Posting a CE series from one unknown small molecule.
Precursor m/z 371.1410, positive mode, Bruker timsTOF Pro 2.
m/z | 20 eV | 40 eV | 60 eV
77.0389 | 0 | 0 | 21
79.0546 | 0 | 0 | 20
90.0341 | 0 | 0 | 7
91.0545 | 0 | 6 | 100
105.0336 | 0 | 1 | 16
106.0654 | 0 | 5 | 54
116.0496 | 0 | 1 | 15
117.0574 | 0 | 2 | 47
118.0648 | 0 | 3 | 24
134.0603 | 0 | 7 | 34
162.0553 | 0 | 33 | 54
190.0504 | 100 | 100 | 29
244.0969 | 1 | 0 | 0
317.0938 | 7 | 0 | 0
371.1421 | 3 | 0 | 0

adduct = [M+H]+
fragments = 190.0504 C10H8NO3+, 162.0553 C9H8NO2+, 134.0603 C8H8NO+, 118.0648 C8H8N+, 117.0574 C8H7N+, 116.0496 C8H6N+, 106.0654 C7H8N+, 105.0336 C7H5O+
formula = C20H19FN2O4
smiles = O=C(Nc1cc(F)ccc1OCC1CC1)c1cccc(N2CCOC2=O)c1
name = N-[2-(cyclopropylmethoxy)-5-fluorophenyl]-3-(2-oxo-1,3-oxazolidin-3-yl)benzamide
